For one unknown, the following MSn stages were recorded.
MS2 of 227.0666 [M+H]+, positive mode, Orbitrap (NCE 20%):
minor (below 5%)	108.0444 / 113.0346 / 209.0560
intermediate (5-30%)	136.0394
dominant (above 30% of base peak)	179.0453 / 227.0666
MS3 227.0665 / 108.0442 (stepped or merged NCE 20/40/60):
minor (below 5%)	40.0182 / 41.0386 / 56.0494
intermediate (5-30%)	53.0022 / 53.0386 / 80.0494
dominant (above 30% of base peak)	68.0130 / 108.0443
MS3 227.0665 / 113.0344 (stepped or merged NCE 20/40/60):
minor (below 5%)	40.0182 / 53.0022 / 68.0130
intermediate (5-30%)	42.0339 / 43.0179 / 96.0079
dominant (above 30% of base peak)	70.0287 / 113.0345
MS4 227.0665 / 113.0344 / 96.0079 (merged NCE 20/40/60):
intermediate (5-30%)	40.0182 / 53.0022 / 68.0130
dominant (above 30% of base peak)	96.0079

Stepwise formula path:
C9H11N2O5+, minus C5H6O3 gives C4H5N2O2+, minus H3N gives C4H2NO2+
- What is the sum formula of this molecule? C9H10N2O5
- Assigned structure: O=c1ccn2c(n1)OC1C(O)C(CO)OC12
